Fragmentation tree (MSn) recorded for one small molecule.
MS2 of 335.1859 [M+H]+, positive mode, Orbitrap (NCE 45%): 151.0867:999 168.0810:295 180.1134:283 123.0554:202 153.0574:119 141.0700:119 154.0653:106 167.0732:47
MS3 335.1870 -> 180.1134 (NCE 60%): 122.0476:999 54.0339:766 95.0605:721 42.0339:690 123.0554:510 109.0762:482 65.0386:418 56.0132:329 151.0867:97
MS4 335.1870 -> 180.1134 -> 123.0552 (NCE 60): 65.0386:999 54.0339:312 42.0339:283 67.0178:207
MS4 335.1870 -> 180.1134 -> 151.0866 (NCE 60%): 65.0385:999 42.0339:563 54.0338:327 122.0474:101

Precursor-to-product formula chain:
C20H23N4O+ -(C11H9N)-> C9H14N3O+ -(C3H7N)-> C6H7N2O+
C20H23N4O+ -(C11H9N)-> C9H14N3O+ -(CH3N)-> C8H11N2O+
- Molecular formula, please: C20H22N4O
- Putative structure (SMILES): CCn1nc(C)c(C(=O)N2CC=C(c3ccc(C#N)cc3)CC2)c1C
